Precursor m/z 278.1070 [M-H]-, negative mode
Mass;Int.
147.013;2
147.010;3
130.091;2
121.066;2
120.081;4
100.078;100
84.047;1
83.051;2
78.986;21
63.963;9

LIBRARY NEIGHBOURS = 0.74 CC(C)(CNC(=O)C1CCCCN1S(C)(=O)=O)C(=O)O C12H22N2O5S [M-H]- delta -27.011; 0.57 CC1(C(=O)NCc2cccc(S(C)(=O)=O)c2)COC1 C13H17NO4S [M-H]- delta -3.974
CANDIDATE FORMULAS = C9H15F2N5O3 (-0.1 ppm), C11H21NO5S (+0.8 ppm), C10H19FN3O3P (-1.9 ppm); 23 CHNOPSFCl formulas within 10 ppm
FORMULA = C11H21NO5S
SMILES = CCC(C)(CO)C(=O)NC1CS(=O)(=O)CC1OC
INSTRUMENT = Bruker timsTOF Pro 2
COLLISION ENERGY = 40 eV
CCS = 160.9
